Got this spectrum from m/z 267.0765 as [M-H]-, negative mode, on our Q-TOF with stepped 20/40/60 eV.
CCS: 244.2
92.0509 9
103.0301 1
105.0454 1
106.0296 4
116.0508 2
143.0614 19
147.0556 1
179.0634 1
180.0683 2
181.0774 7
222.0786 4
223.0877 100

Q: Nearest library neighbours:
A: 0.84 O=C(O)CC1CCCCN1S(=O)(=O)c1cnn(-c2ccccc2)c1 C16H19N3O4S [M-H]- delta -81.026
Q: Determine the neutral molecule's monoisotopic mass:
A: 268.0848
Q: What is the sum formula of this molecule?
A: C15H12N2O3
Q: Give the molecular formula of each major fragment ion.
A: 223.0877 C14H11N2O-, 181.0774 C12H9N2-, 143.0614 C9H7N2-
Q: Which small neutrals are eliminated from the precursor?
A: CO2 (carbon dioxide) to 223.0877
Q: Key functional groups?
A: carboxylic acid, benzene ring, furan, pyrazole
Q: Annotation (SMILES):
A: Cc1ccc(-c2nn(-c3ccccc3)cc2C(=O)O)o1
